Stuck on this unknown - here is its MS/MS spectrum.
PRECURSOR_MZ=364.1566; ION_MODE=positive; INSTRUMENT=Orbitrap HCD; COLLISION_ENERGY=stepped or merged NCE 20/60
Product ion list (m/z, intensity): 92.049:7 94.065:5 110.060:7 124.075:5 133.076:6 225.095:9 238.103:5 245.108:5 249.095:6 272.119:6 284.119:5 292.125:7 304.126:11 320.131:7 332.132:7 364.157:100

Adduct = [M+H]+
Formula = C20H18FN5O
Groups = alcohol, benzene ring, pyridine, pyrazole, aryl fluoride
Smiles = Cc1cccc(-c2[nH]ncc2-c2ccc(F)c(-c3cnn(CCO)c3)c2)n1
